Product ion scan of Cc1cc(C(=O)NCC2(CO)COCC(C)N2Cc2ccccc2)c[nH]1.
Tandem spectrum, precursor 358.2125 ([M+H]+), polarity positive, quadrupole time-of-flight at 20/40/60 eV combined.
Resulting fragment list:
91.0547 (100), 108.0449 (50), 148.1124 (13), 183.0682 (10), 198.0916 (25), 216.1384 (38), 340.2021 (13), 358.2129 (86)
